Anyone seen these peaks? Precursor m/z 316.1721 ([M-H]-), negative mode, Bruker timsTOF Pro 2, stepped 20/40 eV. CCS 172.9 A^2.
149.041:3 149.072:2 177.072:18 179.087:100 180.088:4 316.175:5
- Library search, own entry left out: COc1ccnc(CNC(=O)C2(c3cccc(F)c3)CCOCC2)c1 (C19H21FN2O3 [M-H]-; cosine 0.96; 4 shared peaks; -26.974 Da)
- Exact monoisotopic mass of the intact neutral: 317.1791
- Chemical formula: C19H24FNO2
- Formula, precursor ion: C19H23FNO2-
- Write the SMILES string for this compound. O=C(NC(C1CC1)C1CC1)C1(c2cccc(F)c2)CCOCC1
